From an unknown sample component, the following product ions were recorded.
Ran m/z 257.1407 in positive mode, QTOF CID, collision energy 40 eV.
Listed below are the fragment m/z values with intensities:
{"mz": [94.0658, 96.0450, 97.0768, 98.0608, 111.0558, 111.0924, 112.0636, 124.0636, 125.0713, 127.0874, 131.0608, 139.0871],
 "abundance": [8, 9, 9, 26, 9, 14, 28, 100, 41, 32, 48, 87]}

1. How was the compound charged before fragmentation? [M+H]+
2. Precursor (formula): C14H17N4O+
3. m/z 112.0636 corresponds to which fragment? C5H8N2O+
4. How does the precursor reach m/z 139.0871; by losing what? C7H6N2
5. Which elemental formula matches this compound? C14H16N4O
6. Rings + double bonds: 9
7. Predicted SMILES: COc1c(CNc2ccc(C#N)cc2)c(C)nn1C
